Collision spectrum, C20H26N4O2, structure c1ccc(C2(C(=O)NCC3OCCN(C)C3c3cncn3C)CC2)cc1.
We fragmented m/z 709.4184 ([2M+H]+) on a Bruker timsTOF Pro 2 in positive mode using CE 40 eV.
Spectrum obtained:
112.0760:24[C6H10NO+] 182.1285:7[C9H16N3O+] 194.1313:2 355.2136:100[C20H27N4O2+]
Collision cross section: 275.5
